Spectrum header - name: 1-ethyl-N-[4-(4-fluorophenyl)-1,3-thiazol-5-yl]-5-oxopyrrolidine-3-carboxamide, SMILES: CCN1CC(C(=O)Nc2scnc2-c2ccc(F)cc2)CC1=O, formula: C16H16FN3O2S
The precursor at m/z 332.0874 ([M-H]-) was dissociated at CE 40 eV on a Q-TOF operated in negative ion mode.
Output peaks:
# Product m/z	norm. int.
126.057	0.07
134.041	0.02
159.036	0.54
161.052	0.04
165.005	0.09
166.014	0.19
172.043	0.05
191.009	0.05
192.017	0.45
193.024	1.00
298.100	0.03
332.089	0.34
